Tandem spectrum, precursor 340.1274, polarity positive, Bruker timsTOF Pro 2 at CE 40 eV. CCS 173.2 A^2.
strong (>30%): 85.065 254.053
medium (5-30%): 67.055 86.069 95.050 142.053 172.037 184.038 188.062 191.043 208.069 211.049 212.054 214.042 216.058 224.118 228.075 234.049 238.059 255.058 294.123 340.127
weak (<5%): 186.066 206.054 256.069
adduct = [M+H]+
formula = C16H16F3N3O2
groups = amide; benzene ring; pyrazole; trifluoromethyl
smiles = CC1CCC(C(=O)Nc2cnn(-c3ccccc3)c2C(F)(F)F)O1
